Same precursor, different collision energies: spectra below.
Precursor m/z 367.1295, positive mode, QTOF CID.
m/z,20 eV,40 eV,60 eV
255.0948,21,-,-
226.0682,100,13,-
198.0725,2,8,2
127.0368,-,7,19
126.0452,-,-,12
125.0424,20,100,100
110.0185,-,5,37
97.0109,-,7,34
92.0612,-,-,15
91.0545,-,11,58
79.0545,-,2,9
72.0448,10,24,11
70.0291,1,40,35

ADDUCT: [M+H]+
FORMULA: C18H20F2N2O2S
SMILES: CCc1ccc(CNC(=O)N2CCOC(c3ccc(F)cc3F)C2)s1
NAME: 2-(2,4-difluorophenyl)-N-[(5-ethylthiophen-2-yl)methyl]morpholine-4-carboxamide
